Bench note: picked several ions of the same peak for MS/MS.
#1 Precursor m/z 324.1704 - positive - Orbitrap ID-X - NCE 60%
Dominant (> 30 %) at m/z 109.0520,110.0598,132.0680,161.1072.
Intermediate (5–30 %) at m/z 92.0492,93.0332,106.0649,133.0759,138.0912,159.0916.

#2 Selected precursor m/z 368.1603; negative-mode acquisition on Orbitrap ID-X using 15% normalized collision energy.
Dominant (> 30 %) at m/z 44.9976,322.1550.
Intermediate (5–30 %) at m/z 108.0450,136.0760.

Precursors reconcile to 323.1631 from 324.1704 as [M+H]+, 323.1621 from 368.1603 as [M+HCOO]-.
Provide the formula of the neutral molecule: C19H21N3O2. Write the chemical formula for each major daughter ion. from the [M+HCOO]- precursor, 322.1550 C19H20N3O2-, 136.0760 C8H10NO-, 108.0450 C6H6NO-. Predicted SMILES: CCOc1ccccc1NC(=O)Nc1cn(CC)c2ccccc12. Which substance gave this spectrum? 1-(2-ethoxyphenyl)-3-(1-ethyl-1H-indol-3-yl)urea.
